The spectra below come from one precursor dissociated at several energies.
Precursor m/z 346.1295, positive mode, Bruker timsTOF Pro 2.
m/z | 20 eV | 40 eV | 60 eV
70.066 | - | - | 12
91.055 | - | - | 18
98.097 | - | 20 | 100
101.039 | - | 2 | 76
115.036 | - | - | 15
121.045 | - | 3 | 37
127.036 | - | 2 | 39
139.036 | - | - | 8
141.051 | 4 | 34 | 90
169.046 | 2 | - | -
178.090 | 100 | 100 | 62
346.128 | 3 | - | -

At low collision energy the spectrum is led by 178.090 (C7H16NO2S+); at high energy, 98.097 (C6H12N+) takes over.
{"adduct": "[M+H]+", "fragments": "178.090 C7H16NO2S+; 141.051 C8H7F2+; 127.036 C7H5F2+; 121.045 C8H6F+; 115.036 C6H5F2+; 101.039 C8H5+; 98.097 C6H12N+; 70.066 C4H8N+", "formula": "C16H21F2NO3S", "smiles": "C1(N(C)C(=O)CCc2cccc(F)c2F)CCCC1S(C)(=O)=O"}
